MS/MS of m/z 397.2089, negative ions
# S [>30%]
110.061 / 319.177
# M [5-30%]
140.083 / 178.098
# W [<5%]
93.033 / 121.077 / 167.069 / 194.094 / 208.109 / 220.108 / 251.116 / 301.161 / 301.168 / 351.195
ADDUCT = [M+HCOO]-
NEUTRAL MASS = 352.2111
FORMULA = C17H28N4O4
RDBE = 6
SMILES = COC1(CC(=O)NCC2CC(c3nn(C)c(=O)n3C)CC2O)CCC1
INSTRUMENT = Bruker timsTOF Pro 2
COLLISION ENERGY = 40 eV
CCS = 200.3
